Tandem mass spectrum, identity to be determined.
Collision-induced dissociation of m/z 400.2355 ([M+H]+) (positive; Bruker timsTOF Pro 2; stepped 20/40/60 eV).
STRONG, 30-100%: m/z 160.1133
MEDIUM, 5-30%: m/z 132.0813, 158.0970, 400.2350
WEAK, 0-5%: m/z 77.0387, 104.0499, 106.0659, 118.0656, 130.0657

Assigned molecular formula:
C21H29N5O3
SMILES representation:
CCOC(=O)c1cnn(C)c1NC(=O)CN(C)C1CCCN(c2ccccc2)C1
